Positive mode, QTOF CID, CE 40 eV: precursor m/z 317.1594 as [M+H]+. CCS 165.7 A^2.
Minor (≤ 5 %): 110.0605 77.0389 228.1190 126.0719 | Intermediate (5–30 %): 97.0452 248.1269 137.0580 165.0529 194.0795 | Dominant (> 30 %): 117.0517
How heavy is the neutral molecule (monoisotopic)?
316.1511
Give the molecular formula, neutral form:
C14H19F3N4O
Q: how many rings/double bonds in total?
6
Suggested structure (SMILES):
O=C(N1CCCC(n2ccnn2)C1)C1(C(F)(F)F)CCCC1
